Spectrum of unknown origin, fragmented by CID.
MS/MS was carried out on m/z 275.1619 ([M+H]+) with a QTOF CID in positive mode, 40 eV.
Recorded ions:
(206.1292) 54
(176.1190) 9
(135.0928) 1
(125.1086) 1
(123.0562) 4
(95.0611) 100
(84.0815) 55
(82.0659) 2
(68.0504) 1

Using [M+H]+, the arithmetic 275.1619 - 1.0073 gives 274.1546 Da for M.
Candidates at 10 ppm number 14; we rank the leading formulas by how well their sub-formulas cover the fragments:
C13H18N6O +1.5 ppm, 100%
C10H19FN6O2 -2.7 ppm, 100%
C11H23N4O2P -4.5 ppm, 72%
C12H23ClN4O -5.2 ppm, 72%
C13H26N2S2 +3.2 ppm, 70%
Coverage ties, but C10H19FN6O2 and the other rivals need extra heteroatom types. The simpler C13H18N6O is right (+1.5 ppm; RDBE 8).
Identify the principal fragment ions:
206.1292 C11H16N3O+, loss of C2H3N3
176.1190 C10H14N3+, loss of C3H5N3O
123.0562 C6H7N2O+, loss of C7H12N4
95.0611 C5H7N2+, loss of C8H12N4O
84.0815 C5H10N+, loss of C8H9N5O
This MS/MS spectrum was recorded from Cn1cc(CC(=O)N2CCCC2Cn2ccnn2)cn1, which has the formula C13H18N6O.
